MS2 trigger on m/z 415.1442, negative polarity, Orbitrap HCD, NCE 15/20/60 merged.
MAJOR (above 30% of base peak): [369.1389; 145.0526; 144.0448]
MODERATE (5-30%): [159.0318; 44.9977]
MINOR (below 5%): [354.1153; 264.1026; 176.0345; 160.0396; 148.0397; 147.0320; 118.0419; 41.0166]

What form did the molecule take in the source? [M+HCOO]-. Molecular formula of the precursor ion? C20H23N4O4S-. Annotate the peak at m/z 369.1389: C19H21N4O2S-. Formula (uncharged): C19H22N4O2S. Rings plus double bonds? 11. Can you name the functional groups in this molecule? amide; methoxy; aniline nitrogen; benzene ring; indole; piperidine; thiazole. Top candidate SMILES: COc1ccc2[nH]cc(CC(=O)NC3CCN(c4nccs4)CC3)c2c1.
